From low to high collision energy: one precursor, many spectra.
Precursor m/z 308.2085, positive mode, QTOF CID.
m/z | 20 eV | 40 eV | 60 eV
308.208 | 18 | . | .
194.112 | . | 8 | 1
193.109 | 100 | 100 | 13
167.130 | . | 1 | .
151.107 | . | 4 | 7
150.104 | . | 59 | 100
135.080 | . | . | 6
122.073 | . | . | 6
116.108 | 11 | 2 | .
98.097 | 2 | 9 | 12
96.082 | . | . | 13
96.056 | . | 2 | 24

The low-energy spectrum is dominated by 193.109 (C9H13N4O+), the high-energy spectrum by 150.104 (C8H12N3+).
Adduct: [M+H]+
Formula: C15H25N5O2
Smiles: CC1(O)CCCN(C(=O)NCc2nnc3n2CCCCC3)C1
